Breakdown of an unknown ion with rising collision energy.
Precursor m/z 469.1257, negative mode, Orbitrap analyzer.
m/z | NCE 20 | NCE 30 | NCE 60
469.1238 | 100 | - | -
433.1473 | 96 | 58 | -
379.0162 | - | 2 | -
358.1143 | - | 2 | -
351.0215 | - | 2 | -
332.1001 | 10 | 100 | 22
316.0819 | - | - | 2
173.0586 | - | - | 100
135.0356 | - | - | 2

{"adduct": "[M+Cl]-", "formula": "C21H21F3N4O3", "smiles": "Cc1nc2ccc(NCc3cccc(C(F)(F)F)c3)cc2n(CCNC(=O)CO)c1=O"}
